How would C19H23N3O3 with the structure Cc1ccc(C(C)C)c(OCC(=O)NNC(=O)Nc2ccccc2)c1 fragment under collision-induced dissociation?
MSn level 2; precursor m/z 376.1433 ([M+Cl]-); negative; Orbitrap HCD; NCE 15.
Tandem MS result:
149.0974 = 8 (C10H13O-)
221.1294 = 23 (C12H17N2O2-)
340.1660 = 100 (C19H22N3O3-)
